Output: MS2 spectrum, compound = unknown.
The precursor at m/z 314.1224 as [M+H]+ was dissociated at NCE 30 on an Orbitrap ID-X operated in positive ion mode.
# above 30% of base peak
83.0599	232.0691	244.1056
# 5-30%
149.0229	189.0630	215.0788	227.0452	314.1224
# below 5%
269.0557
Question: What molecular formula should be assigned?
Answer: C13H14F3N5O
Question: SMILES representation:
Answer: Cc1nc(C(=O)NCCn2ccnc2C)cc(C(F)(F)F)n1
